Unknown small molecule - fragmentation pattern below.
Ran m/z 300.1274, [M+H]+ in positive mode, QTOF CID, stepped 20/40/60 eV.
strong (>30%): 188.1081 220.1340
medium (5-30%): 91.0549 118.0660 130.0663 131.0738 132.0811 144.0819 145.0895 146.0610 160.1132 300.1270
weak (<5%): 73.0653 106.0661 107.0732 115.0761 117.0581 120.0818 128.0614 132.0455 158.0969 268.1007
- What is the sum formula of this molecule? C14H21NO4S
- SMILES: COC(=O)CC(C)CNc1ccccc1CS(C)(=O)=O
